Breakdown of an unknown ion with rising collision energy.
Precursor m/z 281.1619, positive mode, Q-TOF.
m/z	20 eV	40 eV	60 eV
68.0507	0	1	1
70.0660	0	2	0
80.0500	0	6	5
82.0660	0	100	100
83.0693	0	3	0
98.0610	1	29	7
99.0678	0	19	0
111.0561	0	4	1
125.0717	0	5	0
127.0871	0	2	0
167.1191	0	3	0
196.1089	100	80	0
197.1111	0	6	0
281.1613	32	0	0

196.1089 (C9H14N3O2+) dominates at low energy and 82.0660 (C5H8N+) at high energy.
1. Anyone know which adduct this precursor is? [M+H]+
2. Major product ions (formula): 196.1089 C9H14N3O2+, 98.0610 C5H8NO+, 82.0660 C5H8N+
3. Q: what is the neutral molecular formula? C13H20N4O3
4. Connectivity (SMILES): Cn1cc(OC2CN(CC(=O)NC3CC3)CC2O)cn1
